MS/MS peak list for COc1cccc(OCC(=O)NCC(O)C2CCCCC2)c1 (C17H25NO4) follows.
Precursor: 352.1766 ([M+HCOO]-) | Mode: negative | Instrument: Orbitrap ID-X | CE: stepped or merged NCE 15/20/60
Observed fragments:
# m/z	Intensity	annotation
44.9978	100
75.0083	15
123.0444	4
306.1711	10	C17H24NO4-
